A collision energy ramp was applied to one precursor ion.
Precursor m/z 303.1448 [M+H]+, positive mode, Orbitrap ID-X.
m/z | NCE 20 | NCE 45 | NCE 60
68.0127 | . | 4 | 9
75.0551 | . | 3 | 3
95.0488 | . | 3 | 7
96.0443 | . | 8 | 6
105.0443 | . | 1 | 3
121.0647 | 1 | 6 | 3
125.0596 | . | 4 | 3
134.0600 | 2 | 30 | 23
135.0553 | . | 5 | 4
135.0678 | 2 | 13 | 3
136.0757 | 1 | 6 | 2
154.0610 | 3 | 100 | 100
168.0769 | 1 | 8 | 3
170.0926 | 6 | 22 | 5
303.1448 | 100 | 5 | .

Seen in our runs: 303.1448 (C15H19N4O3+) tops the low-energy scan, 154.0610 (C6H8N3O2+) tops the high-energy scan.
- Give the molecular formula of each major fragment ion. 170.0926 C7H12N3O2+; 154.0610 C6H8N3O2+; 135.0678 C8H9NO+; 134.0600 C8H8NO+
- Determine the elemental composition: C15H18N4O3
- Proposed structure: CCN(N=Cc1ccc(OC)cc1)c1cc(=O)n(C)c(=O)[nH]1
- Can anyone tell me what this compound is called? 4-methoxybenzaldehyde ethyl(1-methyl-2,6-dioxo-1,2,3,6-tetrahydropyrimidin-4-yl)hydrazone
